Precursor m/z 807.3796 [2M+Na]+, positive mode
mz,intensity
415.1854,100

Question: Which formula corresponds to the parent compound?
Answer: C21H24N6O2
Question: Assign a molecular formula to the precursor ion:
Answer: C42H48N12NaO4+
Question: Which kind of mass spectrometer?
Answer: Bruker timsTOF Pro 2
Question: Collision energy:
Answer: 40 eV
Question: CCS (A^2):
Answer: 288.7
